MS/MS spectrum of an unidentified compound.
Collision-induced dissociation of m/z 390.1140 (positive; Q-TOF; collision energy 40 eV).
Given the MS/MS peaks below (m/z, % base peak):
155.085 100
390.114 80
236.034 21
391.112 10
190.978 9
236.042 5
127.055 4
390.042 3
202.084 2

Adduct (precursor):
[M+Na]+
Elemental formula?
C21H21NO3S
What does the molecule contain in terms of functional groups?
amide, benzene ring
Deduced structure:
CCS(=O)(=O)c1ccccc1C(=O)NC(C)c1cccc2ccccc12
